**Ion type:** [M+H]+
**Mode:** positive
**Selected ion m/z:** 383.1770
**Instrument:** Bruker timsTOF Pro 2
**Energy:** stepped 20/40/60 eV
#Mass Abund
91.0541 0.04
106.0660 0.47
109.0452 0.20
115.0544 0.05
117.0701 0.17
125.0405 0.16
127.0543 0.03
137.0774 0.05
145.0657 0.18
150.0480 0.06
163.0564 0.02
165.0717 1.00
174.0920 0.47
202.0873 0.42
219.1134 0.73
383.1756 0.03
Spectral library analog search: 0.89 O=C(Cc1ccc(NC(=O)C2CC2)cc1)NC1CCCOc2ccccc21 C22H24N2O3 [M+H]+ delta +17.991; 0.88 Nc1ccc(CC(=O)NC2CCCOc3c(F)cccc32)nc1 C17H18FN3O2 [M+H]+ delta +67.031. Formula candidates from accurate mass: C22H23FN2O3 (+1.2 ppm), C14H28ClFN6OS (-5.4 ppm), C15H28FN2O6P (+7.4 ppm), C10H23FN10O3S (+9.9 ppm); 90 CHNOPSFCl formulas within 10 ppm. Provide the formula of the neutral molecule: C22H23FN2O3. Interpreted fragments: 219.1134 C12H15N2O2+, 165.0717 C10H10FO+, 109.0452 C7H6F+. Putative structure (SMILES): C1CC1C(=O)Nc1ccc(CC(=O)NC2CCCOc3c(F)cccc32)cc1.
